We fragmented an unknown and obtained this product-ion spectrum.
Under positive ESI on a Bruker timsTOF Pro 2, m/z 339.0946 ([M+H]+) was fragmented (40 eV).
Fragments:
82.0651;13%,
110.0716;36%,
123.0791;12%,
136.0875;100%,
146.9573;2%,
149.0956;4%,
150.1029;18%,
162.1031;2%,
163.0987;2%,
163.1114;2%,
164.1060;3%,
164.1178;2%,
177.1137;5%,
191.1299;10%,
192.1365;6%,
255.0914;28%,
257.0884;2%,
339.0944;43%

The [M+H]+ assignment implies a neutral mass of 339.0946 - 1.0073 = 338.0873 Da.
Taking C14H18N4O2S2 from the 101 candidates at 10 ppm (+0.6 ppm error, RDBE 8).
Major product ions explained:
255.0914 C10H15N4O2S+, loss of C4H4S
191.1299 C10H15N4+, loss of C4H4O2S2
177.1137 C9H13N4+, loss of C5H6O2S2
150.1029 C8H12N3+, loss of C6H7NO2S2
136.0875 C7H10N3+, loss of C7H9NO2S2
110.0716 C5H8N3+, loss of C9H11NO2S2
82.0651 C5H8N+, loss of C9H11N3O2S2
Bond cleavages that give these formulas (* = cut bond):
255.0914 *S(=O)(=O)N1CCC(c2nnc3n2CCC3)CC1
191.1299 *N1CCC(c2nnc3n2CCC3)CC1
110.0716 *c1nnc2n1CCC2
82.0651 *C1CCN(*)CC1
Annotated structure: 4-{5H,6H,7H-pyrrolo[2,1-c][1,2,4]triazol-3-yl}-1-(thiophene-2-sulfonyl)piperidine (C14H18N4O2S2), O=S(=O)(c1cccs1)N1CCC(c2nnc3n2CCC3)CC1
